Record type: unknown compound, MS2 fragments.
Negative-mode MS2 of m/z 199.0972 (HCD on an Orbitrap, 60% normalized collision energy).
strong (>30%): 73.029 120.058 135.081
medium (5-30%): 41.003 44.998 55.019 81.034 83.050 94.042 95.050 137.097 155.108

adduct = [M-H]-
neutral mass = 200.1049
precursor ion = C10H15O4-
fragments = 137.097 C9H13O-, 135.081 C9H11O-, 120.058 C8H8O-, 94.042 C6H6O-, 73.029 C3H5O2-
formula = C10H16O4
rdbe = 3
class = Lipids and lipid-like molecules > Fatty Acyls > Fatty acids and conjugates
groups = carboxylic acid
smiles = CC(CC=CCC(C)C(=O)O)C(=O)O
